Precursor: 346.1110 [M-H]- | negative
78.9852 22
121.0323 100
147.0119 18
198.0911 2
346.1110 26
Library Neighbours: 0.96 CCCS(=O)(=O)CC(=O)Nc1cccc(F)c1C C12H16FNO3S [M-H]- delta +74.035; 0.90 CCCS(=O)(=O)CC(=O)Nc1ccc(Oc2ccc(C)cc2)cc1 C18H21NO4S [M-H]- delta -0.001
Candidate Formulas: C18H21NO4S (-2.5 ppm), C19H19F2NOS (+7.9 ppm), C9H17F4N7OS (+9.0 ppm); 73 CHNOPSFCl formulas within 10 ppm
Formula: C18H21NO4S
Fragments: 147.0119 C5H7O3S-, 121.0323 C4H9O2S-, 78.9852 CH3O2S-
Groups: amide, sulfone, benzene ring
Smiles: CC(C)S(=O)(=O)CC(=O)Nc1ccc(Oc2cccc(C)c2)cc1
Name: N-[4-(3-methylphenoxy)phenyl]-2-(propane-2-sulfonyl)acetamide
Instrument: Bruker timsTOF Pro 2
Collision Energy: 20 eV
Ccs: 208.4
